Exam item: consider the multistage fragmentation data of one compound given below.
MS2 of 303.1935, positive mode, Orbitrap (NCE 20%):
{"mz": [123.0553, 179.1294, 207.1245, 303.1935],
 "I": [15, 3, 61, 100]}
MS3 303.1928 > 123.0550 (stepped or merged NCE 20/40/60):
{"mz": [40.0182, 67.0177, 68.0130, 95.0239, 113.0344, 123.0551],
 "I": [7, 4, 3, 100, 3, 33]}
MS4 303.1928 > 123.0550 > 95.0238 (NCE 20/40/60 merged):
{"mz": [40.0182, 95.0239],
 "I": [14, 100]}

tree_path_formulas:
C15H23N6O+ -(C9H16N4)-> C6H7N2O+ -(C2H4)-> C4H3N2O+
adduct: [M+H]+
formula: C15H22N6O
name: 1-(1-ETHYL-1H-PYRAZOLE-5-CARBONYL)-4-(4-ETHYL-4H-1,2,4-TRIAZOL-3-YL)PIPERIDINE
smiles: CCn1cnnc1C1CCN(C(=O)c2ccnn2CC)CC1
